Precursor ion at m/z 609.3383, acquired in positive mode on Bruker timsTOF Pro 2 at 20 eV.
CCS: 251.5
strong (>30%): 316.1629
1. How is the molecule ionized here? [2M+Na]+
2. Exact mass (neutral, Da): 293.1739
3. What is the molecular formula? C15H23N3O3
4. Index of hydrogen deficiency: 6
